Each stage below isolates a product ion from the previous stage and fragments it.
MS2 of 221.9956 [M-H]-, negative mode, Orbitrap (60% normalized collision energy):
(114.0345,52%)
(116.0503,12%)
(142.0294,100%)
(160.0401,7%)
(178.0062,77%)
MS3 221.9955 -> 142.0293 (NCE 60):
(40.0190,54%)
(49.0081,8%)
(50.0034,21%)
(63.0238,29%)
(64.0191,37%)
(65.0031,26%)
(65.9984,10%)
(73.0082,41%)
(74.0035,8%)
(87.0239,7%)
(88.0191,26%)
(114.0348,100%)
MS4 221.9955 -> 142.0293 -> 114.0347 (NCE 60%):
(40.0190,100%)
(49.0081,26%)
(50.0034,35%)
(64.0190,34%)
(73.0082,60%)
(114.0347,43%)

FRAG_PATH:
C10H5ClNO3- -(CHClO2)-> C9H4NO- -(CO)-> C8H4N-
formula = C10H6ClNO3
smiles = O=C(O)c1c[nH]c2ccc(Cl)cc2c1=O
